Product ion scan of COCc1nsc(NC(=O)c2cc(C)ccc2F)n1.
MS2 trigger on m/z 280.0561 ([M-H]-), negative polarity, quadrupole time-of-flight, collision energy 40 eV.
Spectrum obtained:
<m_z>89.0402 109.0464 129.0463 157.0407 177.0470</m_z>
<intensity>9 31 15 3 100</intensity>
